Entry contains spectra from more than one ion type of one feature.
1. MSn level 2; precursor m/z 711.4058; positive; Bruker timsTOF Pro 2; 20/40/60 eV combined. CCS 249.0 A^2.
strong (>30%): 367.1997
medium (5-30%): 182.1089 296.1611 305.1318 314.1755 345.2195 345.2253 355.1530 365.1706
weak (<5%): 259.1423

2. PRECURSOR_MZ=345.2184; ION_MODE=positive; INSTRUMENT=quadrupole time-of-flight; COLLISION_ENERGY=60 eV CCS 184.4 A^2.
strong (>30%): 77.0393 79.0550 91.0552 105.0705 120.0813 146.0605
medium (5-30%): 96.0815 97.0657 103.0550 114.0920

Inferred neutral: 344.2083 from 711.4058 as [2M+Na]+, 344.2111 from 345.2184 as [M+H]+
formula: C20H28N2O3
fragments: from the [2M+Na]+ precursor, 367.1997 C20H28N2NaO3+, 314.1755 C19H24NO3+, 259.1423 C13H20N2NaO2+
smiles: O=C(NCc1cccc(COC2CCCC2)c1)NC1CC2CCC1O2
